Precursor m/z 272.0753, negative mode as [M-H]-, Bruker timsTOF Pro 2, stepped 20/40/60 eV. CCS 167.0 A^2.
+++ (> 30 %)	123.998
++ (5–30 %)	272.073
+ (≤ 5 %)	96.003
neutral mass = 273.0823
formula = C15H15NO2S
fragments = 123.998 C6H4OS-
smiles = CNC(=O)c1cccc(CSc2ccccc2O)c1
name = 3-{[(2-hydroxyphenyl)sulfanyl]methyl}-N-methylbenzamide
